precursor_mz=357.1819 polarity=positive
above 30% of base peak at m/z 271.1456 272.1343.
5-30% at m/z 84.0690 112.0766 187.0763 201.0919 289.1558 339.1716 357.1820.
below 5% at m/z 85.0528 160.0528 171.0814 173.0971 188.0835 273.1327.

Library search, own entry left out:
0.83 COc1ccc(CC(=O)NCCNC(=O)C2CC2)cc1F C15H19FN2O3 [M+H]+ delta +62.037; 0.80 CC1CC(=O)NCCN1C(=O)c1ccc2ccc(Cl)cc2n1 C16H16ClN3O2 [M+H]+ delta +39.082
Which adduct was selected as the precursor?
[M+H]+
Candidate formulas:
C20H24N2O4 (+2.9 ppm), C20H25ClN4 (-6.0 ppm), C25H24O2 (-8.4 ppm); 58 CHNOPSFCl formulas within 10 ppm
Neutral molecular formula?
C20H24N2O4
Elemental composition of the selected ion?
C20H25N2O4+
Main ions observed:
339.1716 C20H23N2O3+, 289.1558 C16H21N2O3+, 271.1456 C16H19N2O2+, 201.0919 C13H13O2+, 187.0763 C12H11O2+, 112.0766 C6H10NO+, 85.0528 C4H7NO+, 84.0690 C4H8N2+
Proposed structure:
O=C(COc1ccc2oc3c(c2c1)CCCC3)NCCNC(=O)C1CC1
What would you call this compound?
N-[2-(cyclopropylformamido)ethyl]-2-{8-oxatricyclo[7.4.0.0,2,7]trideca-1(9),2,4,6-tetraen-4-yloxy}acetamide
MS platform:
Bruker timsTOF Pro 2
Energy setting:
20/40/60 eV combined
Collision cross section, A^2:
197.8
